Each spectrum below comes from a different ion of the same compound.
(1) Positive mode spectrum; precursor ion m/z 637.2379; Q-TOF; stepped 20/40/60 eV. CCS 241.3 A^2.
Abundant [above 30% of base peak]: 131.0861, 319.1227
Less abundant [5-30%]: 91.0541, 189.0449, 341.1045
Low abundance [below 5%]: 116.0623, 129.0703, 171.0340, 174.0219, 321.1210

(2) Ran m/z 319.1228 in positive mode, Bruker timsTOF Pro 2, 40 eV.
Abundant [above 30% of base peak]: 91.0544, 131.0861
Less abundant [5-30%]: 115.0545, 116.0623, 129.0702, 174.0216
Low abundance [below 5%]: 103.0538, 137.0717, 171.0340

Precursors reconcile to 318.1153 from 637.2379 as [2M+H]+, 318.1155 from 319.1228 as [M+H]+.
1. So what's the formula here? C15H18N4O2S
2. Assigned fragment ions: from the [M+H]+ precursor, 131.0861 C10H11+; 129.0702 C10H9+; 116.0623 C9H8+; 115.0545 C9H7+; 91.0544 C7H7+
3. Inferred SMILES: CS(=O)c1nncn1CC(=O)NC(c1ccccc1)C1CC1
4. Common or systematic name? N-[cyclopropyl(phenyl)methyl]-2-(3-methanesulfinyl-4H-1,2,4-triazol-4-yl)acetamide
